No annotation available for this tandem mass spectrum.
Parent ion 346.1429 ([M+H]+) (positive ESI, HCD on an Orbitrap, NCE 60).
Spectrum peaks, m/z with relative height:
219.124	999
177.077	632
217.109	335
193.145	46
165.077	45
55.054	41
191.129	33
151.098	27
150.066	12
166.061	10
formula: C17H20ClN5O
smiles: c1cccc(Cl)c1NC(=O)Nc1c(C)nc(N2CCCC2)nc1C
